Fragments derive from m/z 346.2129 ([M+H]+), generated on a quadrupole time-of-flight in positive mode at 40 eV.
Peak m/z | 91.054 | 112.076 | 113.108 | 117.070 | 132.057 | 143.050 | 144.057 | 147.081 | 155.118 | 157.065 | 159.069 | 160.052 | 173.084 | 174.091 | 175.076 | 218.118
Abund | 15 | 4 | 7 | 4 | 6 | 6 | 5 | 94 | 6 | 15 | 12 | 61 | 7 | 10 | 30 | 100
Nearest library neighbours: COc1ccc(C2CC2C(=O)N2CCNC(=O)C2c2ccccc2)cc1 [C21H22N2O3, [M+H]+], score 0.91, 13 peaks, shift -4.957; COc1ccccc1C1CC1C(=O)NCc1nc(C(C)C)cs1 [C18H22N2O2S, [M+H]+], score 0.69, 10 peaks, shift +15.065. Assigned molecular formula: C19H27N3O3. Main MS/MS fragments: 218.118 C13H16NO2+, 175.076 C11H11O2+, 174.091 C11H12NO+, 159.069 C10H9NO+, 157.065 C11H9O+, 147.081 C10H11O+, 113.108 C6H13N2+, 91.054 C7H7+. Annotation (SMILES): COc1ccc(C2CC2C(=O)NCCN2CCN(C(C)=O)CC2)cc1.
